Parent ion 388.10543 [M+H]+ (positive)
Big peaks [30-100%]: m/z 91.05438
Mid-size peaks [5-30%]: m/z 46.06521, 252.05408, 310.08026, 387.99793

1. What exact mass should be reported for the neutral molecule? 387.0986
2. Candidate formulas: C10H22N5O7PS (+1.0 ppm), C9H15F6N5O5 (+1.1 ppm), C19H18ClN3O4 (-1.1 ppm), C12H23ClF4NO4P (-2.0 ppm); 73 CHNOPSFCl formulas within 5 ppm
3. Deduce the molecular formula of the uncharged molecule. C19H18ClN3O4
4. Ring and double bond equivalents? 12
5. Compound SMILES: O=C1Nc2nc(Cl)ccc2C2(CCN(C(=O)OCc3ccccc3)CC2)O1
6. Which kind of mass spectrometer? Orbitrap ID-X
7. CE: NCE 20
